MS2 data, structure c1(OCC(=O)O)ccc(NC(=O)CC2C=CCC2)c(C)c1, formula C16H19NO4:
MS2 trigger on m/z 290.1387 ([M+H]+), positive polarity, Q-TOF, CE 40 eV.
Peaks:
• 180.066=100
• 93.058=23
• 122.061=22
• 121.053=20
• 134.061=8
• 108.081=4
• 136.077=4
• 106.066=3
CCS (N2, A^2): 171.7
